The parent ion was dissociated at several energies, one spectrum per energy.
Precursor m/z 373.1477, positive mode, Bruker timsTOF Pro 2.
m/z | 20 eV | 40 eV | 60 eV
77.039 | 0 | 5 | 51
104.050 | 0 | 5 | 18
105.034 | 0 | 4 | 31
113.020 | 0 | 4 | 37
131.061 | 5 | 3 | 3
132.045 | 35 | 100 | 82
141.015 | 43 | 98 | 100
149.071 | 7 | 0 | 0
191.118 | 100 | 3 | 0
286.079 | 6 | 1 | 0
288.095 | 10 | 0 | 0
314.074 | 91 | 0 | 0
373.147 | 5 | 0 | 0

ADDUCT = [M+H]+
FRAGMENTS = 314.074 C16H10F2N3O2+, 191.118 C11H15N2O+, 132.045 C8H6NO+, 113.020 C6H3F2+, 105.034 C7H5O+, 104.050 C7H6N+, 77.039 C6H5+
FORMULA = C19H18F2N4O2
SMILES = CC(C)NC(=O)c1ccccc1NCc1noc(-c2ccc(F)cc2F)n1
NAME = 2-({[5-(2,4-difluorophenyl)-1,2,4-oxadiazol-3-yl]methyl}amino)-N-(propan-2-yl)benzamide
